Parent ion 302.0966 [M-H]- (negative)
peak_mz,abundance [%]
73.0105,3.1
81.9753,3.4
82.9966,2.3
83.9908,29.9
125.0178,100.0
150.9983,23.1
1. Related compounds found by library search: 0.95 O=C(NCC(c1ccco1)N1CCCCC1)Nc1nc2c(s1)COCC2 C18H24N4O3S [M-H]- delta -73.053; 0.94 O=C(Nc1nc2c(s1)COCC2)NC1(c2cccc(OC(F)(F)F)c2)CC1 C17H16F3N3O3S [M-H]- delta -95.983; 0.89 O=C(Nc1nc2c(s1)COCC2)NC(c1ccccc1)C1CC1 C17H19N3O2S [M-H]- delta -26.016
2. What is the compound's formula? C15H17N3O2S
3. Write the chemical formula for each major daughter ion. 150.9983 C6H3N2OS-; 125.0178 C5H5N2S-; 83.9908 C3H2NS-; 81.9753 C3NS-
4. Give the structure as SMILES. Cc1cccc(CNC(=O)Nc2nc3c(s2)COCC3)c1
5. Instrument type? Bruker timsTOF Pro 2
6. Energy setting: 60 eV
7. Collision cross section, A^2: 180.1
